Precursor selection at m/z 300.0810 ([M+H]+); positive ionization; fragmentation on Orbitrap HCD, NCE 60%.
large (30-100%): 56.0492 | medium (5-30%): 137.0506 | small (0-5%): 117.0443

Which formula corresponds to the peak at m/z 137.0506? C7H6FN2+. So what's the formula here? C12H14FN3O3S. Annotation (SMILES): c1(-c2noc(C(N)CCS(C)(=O)=O)n2)ccccc1F.
